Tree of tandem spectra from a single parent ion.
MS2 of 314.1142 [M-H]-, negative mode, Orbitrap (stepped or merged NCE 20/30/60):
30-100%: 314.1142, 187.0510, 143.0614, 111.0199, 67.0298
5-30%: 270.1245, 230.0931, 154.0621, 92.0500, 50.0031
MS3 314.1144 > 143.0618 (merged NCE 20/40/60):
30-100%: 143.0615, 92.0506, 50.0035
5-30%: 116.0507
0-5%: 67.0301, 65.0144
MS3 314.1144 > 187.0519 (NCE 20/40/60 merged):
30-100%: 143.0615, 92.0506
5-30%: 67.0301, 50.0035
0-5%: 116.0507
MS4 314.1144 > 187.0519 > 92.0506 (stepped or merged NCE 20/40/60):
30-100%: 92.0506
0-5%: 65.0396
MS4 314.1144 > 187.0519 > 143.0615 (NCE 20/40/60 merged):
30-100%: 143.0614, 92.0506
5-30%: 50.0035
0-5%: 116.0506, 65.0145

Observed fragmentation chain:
C16H16N3O4- -(C7H9NO4)-> C9H7N2-
Formula: C16H17N3O4
Smiles: O=C(O)CC1CN(C(=O)c2cncn2-c2ccccc2)CCO1
